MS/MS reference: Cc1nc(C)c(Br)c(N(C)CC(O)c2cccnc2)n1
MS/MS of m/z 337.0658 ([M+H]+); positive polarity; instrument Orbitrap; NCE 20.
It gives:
tall (30-100%): 135.0916, 319.0552, 337.0656 | medium (5-30%): 122.0600, 216.0132, 278.0287 | short (0-5%): 239.1293
